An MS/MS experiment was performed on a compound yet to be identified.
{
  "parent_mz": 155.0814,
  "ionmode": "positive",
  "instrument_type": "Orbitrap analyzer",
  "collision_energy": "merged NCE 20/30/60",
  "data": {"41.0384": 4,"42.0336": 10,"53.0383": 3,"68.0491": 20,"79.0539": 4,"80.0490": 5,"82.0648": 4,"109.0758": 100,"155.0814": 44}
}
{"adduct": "[M+H]+", "formula": "C7H10N2O2", "smiles": "Cc1cc(C)n(CC(=O)O)n1"}
